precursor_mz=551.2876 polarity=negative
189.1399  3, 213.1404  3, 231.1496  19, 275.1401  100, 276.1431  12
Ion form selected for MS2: [2M-H]-. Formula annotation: C15H20N2O3. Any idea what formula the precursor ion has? C30H39N4O6-. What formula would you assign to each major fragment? 275.1401 C15H19N2O3-, 231.1496 C14H19N2O-. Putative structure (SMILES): CCC(C(=O)O)N1CCc2c(cccc2NC(C)=O)C1. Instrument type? Bruker timsTOF Pro 2. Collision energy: stepped 20/40/60 eV. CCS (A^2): 237.4.
